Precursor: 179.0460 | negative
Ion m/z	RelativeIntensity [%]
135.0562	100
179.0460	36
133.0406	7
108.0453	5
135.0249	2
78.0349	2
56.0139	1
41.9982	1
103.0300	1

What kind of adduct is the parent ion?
[M-H]-
What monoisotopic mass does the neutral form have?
180.0535
Candidate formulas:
C6H10F2N2S (0.0 ppm), C8H8N2O3 (-1.2 ppm)
What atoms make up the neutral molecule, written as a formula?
C8H8N2O3
Structure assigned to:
Nicotinuric acid
Connectivity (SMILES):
C(=O)(NCC(=O)O)c1cccnc1
Which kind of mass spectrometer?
Orbitrap ID-X
Which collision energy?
20% (normalized)
